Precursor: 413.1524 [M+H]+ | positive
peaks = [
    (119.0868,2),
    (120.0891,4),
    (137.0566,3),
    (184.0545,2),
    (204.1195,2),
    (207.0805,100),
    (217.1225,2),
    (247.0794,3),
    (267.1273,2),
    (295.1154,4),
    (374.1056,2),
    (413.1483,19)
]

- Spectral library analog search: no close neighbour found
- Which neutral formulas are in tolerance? C22H24N2O4S (-1.3 ppm), C22H21F5O2 (-2.5 ppm), C11H25F4N6O2PS (+4.3 ppm); 174 CHNOPSFCl formulas within 10 ppm
- Formula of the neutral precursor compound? C22H24N2O4S
- What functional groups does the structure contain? amide, sulfonamide, benzene ring, piperidine, furan
- Annotation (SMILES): CS(=O)(=O)N1CCC(C(=O)NC(c2ccccc2)c2cc3ccccc3o2)CC1
- MS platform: Bruker timsTOF Pro 2
- CE: 20 eV
- CCS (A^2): 201.5
